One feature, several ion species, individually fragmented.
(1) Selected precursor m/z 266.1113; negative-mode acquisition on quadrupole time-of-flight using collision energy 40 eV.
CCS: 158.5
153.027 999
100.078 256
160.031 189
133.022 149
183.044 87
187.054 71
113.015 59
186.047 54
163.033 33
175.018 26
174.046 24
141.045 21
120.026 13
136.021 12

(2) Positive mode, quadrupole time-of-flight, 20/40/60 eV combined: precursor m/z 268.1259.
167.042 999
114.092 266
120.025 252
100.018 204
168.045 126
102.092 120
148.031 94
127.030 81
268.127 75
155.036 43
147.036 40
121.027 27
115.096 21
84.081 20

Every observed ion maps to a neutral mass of 267.1186 from 266.1113 as [M-H]-; 267.1186 from 268.1259 as [M+H]+.
formula: C13H15F2N3O
fragments: from the [M-H]- precursor, 186.047 C10H5FN3-; 183.044 C10H5N3O-; 153.027 C7H3F2N2-; 100.078 C5H10NO-
name: 3-[(4-cyano-2,6-difluorophenyl)amino]-N-propylpropanamide
smiles: CCCNC(=O)CCNc1c(F)cc(C#N)cc1F
